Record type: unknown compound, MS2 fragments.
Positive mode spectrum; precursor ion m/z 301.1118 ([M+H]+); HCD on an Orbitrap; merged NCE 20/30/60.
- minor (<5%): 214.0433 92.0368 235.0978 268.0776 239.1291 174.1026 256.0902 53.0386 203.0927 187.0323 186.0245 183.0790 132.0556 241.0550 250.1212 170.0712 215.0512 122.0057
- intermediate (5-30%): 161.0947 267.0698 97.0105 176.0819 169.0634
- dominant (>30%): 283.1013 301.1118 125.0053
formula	C15H16N4OS
smiles	Cc1ccsc1C(=O)Nc1cccn2nc(C(C)C)nc12
name	3-METHYL-N-[2-(PROPAN-2-YL)-[1,2,4]TRIAZOLO[1,5-A]PYRIDIN-8-YL]THIOPHENE-2-CARBOXAMIDE
